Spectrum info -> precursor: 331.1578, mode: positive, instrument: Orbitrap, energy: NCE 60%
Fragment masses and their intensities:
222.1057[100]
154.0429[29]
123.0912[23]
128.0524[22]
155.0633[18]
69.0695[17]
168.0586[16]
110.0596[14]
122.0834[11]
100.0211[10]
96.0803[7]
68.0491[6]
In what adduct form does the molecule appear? [M+H]+
Q: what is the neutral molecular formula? C17H22N4OS
2D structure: C1(COc2ccncc2C)CCN(c2nc(C3CC3)ns2)CC1
